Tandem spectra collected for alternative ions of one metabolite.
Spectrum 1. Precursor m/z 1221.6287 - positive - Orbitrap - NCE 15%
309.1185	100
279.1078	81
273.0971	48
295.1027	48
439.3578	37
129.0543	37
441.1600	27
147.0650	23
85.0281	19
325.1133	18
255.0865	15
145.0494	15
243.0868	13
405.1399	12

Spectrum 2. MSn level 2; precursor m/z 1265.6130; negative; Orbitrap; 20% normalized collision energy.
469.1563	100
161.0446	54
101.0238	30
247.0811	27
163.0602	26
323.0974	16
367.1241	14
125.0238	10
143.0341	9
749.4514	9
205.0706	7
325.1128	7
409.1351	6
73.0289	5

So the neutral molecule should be 1220.6214 from 1221.6287 as [M+H]+; 1220.6148 from 1265.6130 as [M+HCOO]-.
1. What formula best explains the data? C59H96O26
2. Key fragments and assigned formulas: from the [M+HCOO]- precursor, 323.0974 C12H19O10-; 247.0811 C10H15O7-; 163.0602 C6H11O5-; 161.0446 C6H9O5-; 101.0238 C4H5O3-
3. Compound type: Prenol lipids
4. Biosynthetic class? Terpenoids > Triterpenoids > Oleanane triterpenoids
5. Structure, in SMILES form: CC1OC(OC2C(CO)OC(OCC3OC(OC(=O)C45CCC(C)(C)CC4C4=CCC6C7(C)CCC(OC8OCC(O)C(O)C8OC8OC(CO)C(O)C(O)C8O)C(C)(C)C7CCC6(C)C4(C)CC5)C(O)C(O)C3O)C(O)C2O)C(O)C(O)C1O
6. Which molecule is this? Ciwujianoside A1
7. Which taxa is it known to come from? Eleutherococcus senticosus, Anemone flaccida and 1 more
